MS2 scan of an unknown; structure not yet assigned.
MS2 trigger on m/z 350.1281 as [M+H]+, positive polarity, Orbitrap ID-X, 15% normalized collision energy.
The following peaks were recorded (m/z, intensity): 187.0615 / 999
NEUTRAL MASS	349.1209
PRECURSOR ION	C15H20N5O3S+
FRAGMENTS	187.0615 C9H7N4O+
FORMULA	C15H19N5O3S
RDBE	9
GROUPS	amide, sulfone, pyridine, pyrazole
SMILES	CCN(C(=O)c1cnn(-c2ccccn2)c1N)C1CCS(=O)(=O)C1
